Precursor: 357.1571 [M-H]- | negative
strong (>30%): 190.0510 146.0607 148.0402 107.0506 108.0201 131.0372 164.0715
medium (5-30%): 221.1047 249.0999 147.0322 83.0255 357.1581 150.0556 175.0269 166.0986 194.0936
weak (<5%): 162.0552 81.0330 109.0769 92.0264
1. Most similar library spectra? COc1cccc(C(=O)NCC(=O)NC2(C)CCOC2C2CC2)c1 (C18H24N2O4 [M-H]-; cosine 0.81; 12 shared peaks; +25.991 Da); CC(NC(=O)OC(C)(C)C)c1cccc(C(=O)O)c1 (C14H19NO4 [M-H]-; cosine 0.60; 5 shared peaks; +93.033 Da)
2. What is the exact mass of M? 358.1641
3. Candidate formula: C18H22N4O4
4. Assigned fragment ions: 190.0510 C10H8NO3-, 148.0402 C8H6NO2-, 146.0607 C9H8NO-, 108.0201 C4H2N3O-, 107.0506 C7H7O-
5. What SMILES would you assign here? COc1cccc(C(=O)NCC(=O)Nc2cnn(CC3CCCO3)c2)c1
6. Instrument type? Bruker timsTOF Pro 2
7. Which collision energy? 40 eV
8. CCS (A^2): 196.6
